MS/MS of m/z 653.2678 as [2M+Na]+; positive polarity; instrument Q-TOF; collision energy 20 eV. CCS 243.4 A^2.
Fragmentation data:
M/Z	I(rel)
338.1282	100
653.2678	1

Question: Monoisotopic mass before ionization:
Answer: 315.1383
Question: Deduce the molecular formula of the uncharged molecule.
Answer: C17H18FN3O2
